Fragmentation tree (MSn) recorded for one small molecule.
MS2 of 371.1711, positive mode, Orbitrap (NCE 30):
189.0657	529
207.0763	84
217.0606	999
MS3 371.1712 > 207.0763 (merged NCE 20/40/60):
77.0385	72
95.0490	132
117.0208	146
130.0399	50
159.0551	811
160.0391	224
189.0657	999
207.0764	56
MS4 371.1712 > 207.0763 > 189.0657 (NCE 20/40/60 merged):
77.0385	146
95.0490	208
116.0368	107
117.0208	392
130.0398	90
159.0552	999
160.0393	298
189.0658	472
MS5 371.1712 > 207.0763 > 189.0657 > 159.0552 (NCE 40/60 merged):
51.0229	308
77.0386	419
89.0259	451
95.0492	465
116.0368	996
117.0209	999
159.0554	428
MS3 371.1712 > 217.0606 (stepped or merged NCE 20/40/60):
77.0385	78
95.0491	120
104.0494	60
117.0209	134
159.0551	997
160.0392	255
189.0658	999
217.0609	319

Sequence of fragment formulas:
C19H23N4O4+ -(C8H14N2O)-> C11H9N2O3+
- Which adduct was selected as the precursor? [M+H]+
- Which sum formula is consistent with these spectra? C19H22N4O4
- Give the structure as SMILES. COc1ccc2c(=O)n(CC(=O)N3CCN(C(=O)C4CC4)CC3)cnc2c1
